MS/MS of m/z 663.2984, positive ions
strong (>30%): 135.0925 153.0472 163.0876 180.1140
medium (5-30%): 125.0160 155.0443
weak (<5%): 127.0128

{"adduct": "[2M+H]+", "neutral_mass": "331.1451", "formula": "C18H22ClN3O", "precursor_ion": "C36H45Cl2N6O2+", "fragments": "180.1140 C9H14N3O+; 153.0472 C9H10Cl+; 135.0925 C8H11N2+; 125.0160 C7H6Cl+", "smiles": "CC(C)(NC(=O)Cc1n[nH]c2c1CCCC2)c1cccc(Cl)c1", "instrument": "Bruker timsTOF Pro 2", "collision_energy": "60 eV", "ccs": "245.9"}
